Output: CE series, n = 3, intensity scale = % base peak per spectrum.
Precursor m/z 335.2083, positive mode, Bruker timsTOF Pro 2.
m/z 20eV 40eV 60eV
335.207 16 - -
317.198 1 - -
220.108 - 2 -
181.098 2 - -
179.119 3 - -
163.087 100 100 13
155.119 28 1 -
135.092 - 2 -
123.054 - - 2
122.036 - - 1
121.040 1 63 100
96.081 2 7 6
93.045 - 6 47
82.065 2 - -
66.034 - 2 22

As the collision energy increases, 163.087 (C9H11N2O+) gives way to 121.040 (C6H5N2O+) as the dominant ion.
adduct	[M+H]+
fragments	163.087 C9H11N2O+; 155.119 C8H15N2O+; 121.040 C6H5N2O+; 93.045 C5H5N2+; 66.034 C4H4N+
formula	C17H26N4O3
smiles	c1nc(NC(C)C)ccc1C(=O)N1CCCC(O)(CC(=O)NC)C1
